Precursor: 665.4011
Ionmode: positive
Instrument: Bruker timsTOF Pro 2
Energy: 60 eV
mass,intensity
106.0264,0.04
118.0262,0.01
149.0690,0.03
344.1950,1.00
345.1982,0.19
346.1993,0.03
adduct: [2M+Na]+
formula: C17H27N3O3
fragments: 344.1950 C17H27N3NaO3+; 149.0690 C6H10N2NaO+; 106.0264 C4H5NNaO+
rdbe: 6
groups: urea
smiles: Cc1cc(CN(C)C(=O)NC2CCOC3(CCCCC3)C2)no1
